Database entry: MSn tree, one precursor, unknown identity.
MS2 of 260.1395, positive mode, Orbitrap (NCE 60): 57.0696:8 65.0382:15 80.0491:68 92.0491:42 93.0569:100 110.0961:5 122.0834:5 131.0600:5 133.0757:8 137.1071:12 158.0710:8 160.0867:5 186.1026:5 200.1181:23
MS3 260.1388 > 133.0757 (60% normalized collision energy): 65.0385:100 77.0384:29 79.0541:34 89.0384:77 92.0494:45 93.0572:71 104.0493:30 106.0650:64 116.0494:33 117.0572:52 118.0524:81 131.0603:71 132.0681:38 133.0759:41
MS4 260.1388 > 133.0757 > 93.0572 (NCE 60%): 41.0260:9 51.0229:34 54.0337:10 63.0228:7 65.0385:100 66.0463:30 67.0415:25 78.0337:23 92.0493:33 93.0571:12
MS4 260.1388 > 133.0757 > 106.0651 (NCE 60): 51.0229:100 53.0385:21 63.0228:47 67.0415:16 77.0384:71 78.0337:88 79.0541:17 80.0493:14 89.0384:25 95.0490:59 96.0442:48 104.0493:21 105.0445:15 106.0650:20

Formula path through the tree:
C14H18N3O2+ -(C6H9NO2)-> C8H9N2+ -(C2H2N)-> C6H7N+
C14H18N3O2+ -(C6H9NO2)-> C8H9N2+ -(CHN)-> C7H8N+
- Precursor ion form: [M+H]+
- Molecular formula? C14H17N3O2
- Annotated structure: n1(Cc2cccnc2)nc(C(=O)O)cc1C(C)(C)C
